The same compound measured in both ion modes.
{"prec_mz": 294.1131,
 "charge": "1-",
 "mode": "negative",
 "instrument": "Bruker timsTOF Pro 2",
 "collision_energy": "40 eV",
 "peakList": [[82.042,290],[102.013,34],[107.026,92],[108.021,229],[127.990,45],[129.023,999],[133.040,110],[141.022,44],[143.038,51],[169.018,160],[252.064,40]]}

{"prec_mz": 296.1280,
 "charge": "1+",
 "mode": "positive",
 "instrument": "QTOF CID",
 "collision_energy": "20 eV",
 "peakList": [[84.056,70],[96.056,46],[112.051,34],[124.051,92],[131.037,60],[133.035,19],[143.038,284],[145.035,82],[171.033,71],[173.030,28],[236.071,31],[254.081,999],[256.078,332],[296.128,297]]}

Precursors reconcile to 295.1204 from 294.1131 as [M-H]-; 295.1207 from 296.1280 as [M+H]+.
Which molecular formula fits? C13H18ClN5O. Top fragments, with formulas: from the [M-H]- precursor, 169.018 C7H6ClN2O-, 133.040 C7H5N2O-, 129.023 C5H6ClN2-, 108.021 C4H2N3O-, 82.042 C3H4N3-. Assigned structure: Cc1nn(CC(=O)Nc2ccnn2C(C)C)c(C)c1Cl.
